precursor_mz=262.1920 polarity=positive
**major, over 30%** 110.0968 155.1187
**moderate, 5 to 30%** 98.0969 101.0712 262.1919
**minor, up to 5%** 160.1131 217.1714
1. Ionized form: [M+H]+
2. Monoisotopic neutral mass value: 261.1841
3. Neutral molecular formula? C15H23N3O
4. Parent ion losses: CH3NO (formamide (or NH3 + CO)) to 217.1714
5. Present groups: amide; tertiary amine; aniline nitrogen; benzene ring; piperidine
6. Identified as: 2-{4-[(2-methylphenyl)amino]piperidin-1-yl}propanamide
7. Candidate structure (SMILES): C1CC(Nc2ccccc2C)CCN1C(C)C(N)=O
8. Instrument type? Bruker timsTOF Pro 2
9. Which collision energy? 20 eV
10. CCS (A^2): 162.1
